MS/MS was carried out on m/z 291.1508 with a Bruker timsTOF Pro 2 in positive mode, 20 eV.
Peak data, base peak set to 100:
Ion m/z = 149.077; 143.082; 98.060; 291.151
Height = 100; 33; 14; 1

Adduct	[M+H]+
Formula	C16H19FN2O2
Fragments	149.077 C10H10F+; 143.082 C6H11N2O2+; 98.060 C5H8NO+
Smiles	O=C1CCCC(C(=O)NC2CCCc3cc(F)ccc32)N1
